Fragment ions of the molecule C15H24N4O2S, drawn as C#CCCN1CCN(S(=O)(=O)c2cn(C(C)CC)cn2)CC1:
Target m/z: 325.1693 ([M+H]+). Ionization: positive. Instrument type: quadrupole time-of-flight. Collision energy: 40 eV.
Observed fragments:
{99.0921 (999) <C5H11N2+>, 97.0766 (103) <C5H9N2+>, 137.1076 (92) <C8H13N2+>, 229.0751 (75) <C8H13N4O2S+>, 94.0655 (66) <C6H8N+>, 108.0812 (66) <C7H10N+>, 98.0841 (63) <C5H10N2+>, 70.0653 (59) <C4H8N+>, 130.9914 (52) <C3H3N2O2S+>, 187.0543 (49), 201.0695 (47) <C8H13N2O2S+>, 174.0339 (40), 81.0447 (35) <C4H5N2+>, 96.0813 (28) <C6H10N+>, 269.1064 (27) <C11H17N4O2S+>, 84.0684 (25) <C4H8N2+>}
